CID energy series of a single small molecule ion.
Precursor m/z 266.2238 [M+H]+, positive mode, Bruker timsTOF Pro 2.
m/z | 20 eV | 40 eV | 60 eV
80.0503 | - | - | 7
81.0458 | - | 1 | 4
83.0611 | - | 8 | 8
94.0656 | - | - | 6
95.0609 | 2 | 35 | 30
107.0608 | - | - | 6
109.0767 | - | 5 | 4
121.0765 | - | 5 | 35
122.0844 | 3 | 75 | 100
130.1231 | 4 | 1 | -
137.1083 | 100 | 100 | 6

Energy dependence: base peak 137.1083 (C8H13N2+) at low CE -> 122.0844 (C7H10N2+) at high CE.
Which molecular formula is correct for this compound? C15H27N3O
2D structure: OCC1CCC(NCc2c[nH]nc2C(C)(C)C)CC1
Assigned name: [(1r,4r)-4-{[(3-tert-butyl-1H-pyrazol-4-yl)methyl]amino}cyclohexyl]methanol
